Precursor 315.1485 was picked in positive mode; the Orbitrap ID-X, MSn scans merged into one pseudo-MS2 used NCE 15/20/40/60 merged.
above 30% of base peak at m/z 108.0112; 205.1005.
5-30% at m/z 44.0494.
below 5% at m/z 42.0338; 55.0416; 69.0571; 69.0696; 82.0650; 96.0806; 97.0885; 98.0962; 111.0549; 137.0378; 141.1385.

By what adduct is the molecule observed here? [M+H]+
Composition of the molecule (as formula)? C13H22N4O3S
Propose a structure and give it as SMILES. Cc1ccc(OCC2CCN(S(=O)(=O)N(C)C)CC2)nn1
